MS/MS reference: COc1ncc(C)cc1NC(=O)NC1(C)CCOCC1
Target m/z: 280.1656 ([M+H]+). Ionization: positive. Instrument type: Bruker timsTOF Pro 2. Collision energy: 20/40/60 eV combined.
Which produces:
# major (30-100%)
165.067	124.064	139.087	150.043	280.166
# moderate (5-30%)
182.093	95.062	96.069
